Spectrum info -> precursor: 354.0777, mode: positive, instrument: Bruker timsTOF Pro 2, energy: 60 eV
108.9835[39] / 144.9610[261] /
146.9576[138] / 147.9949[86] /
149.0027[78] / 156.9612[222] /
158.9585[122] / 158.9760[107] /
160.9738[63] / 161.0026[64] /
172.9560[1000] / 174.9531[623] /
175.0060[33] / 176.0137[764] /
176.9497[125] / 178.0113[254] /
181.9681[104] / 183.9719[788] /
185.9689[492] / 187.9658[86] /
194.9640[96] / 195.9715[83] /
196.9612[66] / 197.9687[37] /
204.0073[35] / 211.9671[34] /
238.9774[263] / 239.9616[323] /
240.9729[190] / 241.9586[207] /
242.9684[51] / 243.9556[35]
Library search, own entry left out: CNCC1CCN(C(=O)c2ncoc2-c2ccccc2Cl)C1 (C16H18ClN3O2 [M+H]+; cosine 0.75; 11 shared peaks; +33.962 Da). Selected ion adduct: [M+H]+. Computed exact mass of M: 353.0698. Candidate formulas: C16H17Cl2N3O2 (+1.8 ppm), C10H22F2NO4PS2 (+2.4 ppm), C11H16F5NO4S (-4.5 ppm), C10H16ClN5O7 (-9.6 ppm); 119 CHNOPSFCl formulas within 10 ppm. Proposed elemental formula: C16H17Cl2N3O2. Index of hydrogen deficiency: 9. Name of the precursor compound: 1-[5-(2,4-dichlorophenyl)-1,2-oxazole-3-carbonyl]-3,3-dimethylpiperazine. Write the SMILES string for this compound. CC1(C)CN(C(=O)c2cc(-c3ccc(Cl)cc3Cl)on2)CCN1.
